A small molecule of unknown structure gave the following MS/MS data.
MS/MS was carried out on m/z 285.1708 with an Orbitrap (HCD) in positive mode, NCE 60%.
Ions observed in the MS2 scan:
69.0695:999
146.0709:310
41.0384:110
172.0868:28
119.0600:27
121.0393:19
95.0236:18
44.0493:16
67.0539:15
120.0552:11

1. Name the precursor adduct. [M+H]+
2. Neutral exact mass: 284.1637
3. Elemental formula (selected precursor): C16H21N4O+
4. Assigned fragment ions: 146.0709 C8H8N3+; 69.0695 C5H9+; 41.0384 C3H5+
5. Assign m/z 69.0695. C5H9+
6. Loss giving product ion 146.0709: C8H13NO
7. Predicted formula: C16H20N4O
8. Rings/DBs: 9
9. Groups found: amide; aniline nitrogen; nitrile; pyridine; piperazine
10. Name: 6-(4-cyclopentanecarbonylpiperazin-1-yl)pyridine-2-carbonitrile
11. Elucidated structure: N#Cc1cccc(N2CCN(C(=O)C3CCCC3)CC2)n1
